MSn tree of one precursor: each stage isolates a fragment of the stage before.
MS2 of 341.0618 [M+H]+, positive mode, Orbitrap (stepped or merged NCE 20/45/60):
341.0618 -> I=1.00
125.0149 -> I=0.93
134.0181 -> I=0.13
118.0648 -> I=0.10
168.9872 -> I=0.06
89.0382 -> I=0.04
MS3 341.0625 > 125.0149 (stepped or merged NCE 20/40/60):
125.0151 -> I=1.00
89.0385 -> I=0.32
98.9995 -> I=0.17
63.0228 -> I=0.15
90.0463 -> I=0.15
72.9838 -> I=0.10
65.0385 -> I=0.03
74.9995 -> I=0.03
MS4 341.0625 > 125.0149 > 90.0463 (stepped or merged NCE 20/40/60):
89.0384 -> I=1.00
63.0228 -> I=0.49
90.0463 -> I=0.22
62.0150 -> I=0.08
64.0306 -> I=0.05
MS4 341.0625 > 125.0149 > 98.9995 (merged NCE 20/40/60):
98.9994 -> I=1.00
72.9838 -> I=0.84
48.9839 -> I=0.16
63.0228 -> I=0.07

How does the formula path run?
C17H14ClN4S+ -(C10H8N4S)-> C7H6Cl+ -(Cl)-> C7H6+
C17H14ClN4S+ -(C10H8N4S)-> C7H6Cl+ -(C2H2)-> C5H4Cl+
{"formula": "C17H13ClN4S", "smiles": "Cc1ccc(-c2nnc3sc(Cc4cccc(Cl)c4)nn23)cc1", "name": "6-(3-chlorobenzyl)-3-(4-methylphenyl)[1,2,4]triazolo[3,4-b][1,3,4]thiadiazole"}
